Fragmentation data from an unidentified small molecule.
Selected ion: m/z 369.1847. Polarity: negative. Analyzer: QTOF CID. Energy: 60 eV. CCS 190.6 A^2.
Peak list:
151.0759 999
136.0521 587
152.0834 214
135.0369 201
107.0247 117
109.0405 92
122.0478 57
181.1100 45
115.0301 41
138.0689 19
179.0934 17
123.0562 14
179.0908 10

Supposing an [M-H]- ion, M works out to 369.1847 + 1.0073 = 370.1920 Da.
Formula: C19H23FN6O, +0.6 ppm, RDBE 11 (one of 60 candidates at 10 ppm).
Assigned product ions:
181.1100 C8H13N4O-, loss of C11H9FN2
152.0834 C7H10N3O-, loss of C12H12FN3
136.0521 C6H6N3O-, loss of C13H16FN3
135.0369 C7H4FN2-, loss of C12H18N4O
115.0301 C7H3N2-, loss of C12H19FN4O
109.0405 C5H5N2O-, loss of C14H17FN4
107.0247 C5H3N2O-, loss of C14H19FN4
Substructures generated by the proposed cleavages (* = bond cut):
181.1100 *N(C)Cc1cc(=O)[nH]c(N(C)C)n1
152.0834 *Cc1cc(=O)[nH]c(N(C)C)n1
136.0521 *c1cc(=O)[nH]c(N(C)C)n1
135.0369 *N(*)c1cccc(F)c1C#N
Note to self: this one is c1(N2CCC(N(C)Cc3cc(=O)[nH]c(N(C)C)n3)C2)cccc(F)c1C#N, C19H23FN6O.
